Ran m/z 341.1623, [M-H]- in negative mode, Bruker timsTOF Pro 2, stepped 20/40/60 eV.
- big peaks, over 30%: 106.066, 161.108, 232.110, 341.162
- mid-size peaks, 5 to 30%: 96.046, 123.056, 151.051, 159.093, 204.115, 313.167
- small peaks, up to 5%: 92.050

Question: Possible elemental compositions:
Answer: C18H22N4O3 (+1.1 ppm), C18H30O2S2 (+2.5 ppm), C17H26O7 (+5.0 ppm); 49 CHNOPSFCl formulas within 10 ppm
Question: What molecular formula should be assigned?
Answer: C18H22N4O3
Question: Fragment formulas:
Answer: 313.167 C17H21N4O2-; 232.110 C12H14N3O2-; 204.115 C11H14N3O-; 161.108 C10H13N2-; 159.093 C10H11N2-; 123.056 C6H7N2O-; 106.066 C7H8N-; 96.046 C5H6NO-
Question: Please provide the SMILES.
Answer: Cc1noc(C)c1CNC(=O)C(=O)N1CCN(c2ccccc2)CC1
